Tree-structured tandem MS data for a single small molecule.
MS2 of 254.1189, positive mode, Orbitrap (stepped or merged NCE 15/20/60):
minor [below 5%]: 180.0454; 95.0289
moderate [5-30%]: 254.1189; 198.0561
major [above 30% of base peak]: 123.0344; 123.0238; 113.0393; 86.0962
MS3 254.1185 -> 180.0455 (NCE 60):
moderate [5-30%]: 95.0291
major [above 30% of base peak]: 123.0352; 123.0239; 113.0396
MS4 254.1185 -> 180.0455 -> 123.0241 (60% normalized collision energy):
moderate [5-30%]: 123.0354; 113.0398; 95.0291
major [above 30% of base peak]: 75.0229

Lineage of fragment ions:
C13H17FNO3+ -(C4H10O)-> C9H7FNO2+ -(C2H3NO)-> C7H4FO+
adduct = [M+H]+
formula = C13H16FNO3
smiles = CCC(C)N(CC(=O)O)C(=O)c1ccc(F)cc1
